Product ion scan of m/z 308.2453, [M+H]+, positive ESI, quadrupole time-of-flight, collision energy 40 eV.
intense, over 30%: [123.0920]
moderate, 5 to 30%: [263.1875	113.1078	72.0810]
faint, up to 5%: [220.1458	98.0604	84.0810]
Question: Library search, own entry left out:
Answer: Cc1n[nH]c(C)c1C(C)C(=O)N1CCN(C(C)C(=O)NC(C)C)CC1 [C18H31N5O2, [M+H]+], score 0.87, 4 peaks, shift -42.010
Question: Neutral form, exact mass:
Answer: 307.2372
Question: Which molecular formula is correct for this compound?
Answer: C16H29N5O
Question: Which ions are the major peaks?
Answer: 263.1875 C14H23N4O+, 123.0920 C7H11N2+, 113.1078 C6H13N2+
Question: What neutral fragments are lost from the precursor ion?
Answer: C2H7N (dimethylamine or ethylamine) to 263.1875
Question: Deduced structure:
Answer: N1(C(=O)C(C)c2c(C)n[nH]c2C)CCN(CCN(C)C)CC1
